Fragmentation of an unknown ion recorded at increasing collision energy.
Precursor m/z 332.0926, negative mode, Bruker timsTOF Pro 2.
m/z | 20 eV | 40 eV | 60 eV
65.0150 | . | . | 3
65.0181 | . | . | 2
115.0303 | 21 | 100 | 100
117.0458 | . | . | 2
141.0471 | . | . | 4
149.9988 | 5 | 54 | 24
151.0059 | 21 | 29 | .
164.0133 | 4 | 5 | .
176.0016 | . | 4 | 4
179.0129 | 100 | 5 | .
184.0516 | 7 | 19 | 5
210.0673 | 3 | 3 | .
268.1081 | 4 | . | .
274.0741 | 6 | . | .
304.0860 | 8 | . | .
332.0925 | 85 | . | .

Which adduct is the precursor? [M-H]-. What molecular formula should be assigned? C15H16ClN5O2. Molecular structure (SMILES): CC1(C)OCC2CC21NC(=O)c1ccc(-n2cnnn2)cc1Cl.
